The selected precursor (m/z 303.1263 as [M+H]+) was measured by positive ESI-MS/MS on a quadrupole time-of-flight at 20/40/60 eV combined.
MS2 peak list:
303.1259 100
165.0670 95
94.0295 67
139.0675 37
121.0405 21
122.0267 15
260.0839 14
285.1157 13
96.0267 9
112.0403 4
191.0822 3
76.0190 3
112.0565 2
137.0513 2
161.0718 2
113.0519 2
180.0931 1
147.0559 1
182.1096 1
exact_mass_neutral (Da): 302.1179. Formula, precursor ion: C15H16FN4O2+. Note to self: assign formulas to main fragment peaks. 285.1157 C15H14FN4O+, 260.0839 C13H11FN3O2+, 165.0670 C8H9N2O2+, 139.0675 C7H8FN2+, 122.0267 C6H3FN2+. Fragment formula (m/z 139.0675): C7H8FN2+. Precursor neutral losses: H2O (water) to 285.1157. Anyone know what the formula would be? C15H15FN4O2. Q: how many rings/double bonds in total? 10. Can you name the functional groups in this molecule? amide; pyridine; piperazine; aryl fluoride. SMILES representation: O=C(c1cc(O)ccn1)N1CCN(c2ccc(F)cn2)CC1.
